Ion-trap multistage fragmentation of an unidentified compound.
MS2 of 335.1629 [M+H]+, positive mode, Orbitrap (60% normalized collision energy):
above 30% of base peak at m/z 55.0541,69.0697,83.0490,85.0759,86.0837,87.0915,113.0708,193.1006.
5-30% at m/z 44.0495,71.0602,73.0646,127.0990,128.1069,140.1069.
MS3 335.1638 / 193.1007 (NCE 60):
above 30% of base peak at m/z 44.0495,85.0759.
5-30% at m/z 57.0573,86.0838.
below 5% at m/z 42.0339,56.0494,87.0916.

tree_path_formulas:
C14H27N2O5S+, minus C7H10O3 gives C7H17N2O2S+
So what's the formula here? C14H26N2O5S
Any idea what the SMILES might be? CCCS(=O)(=O)N1CCN(C(=O)CC(C)(C)CC(=O)O)CC1
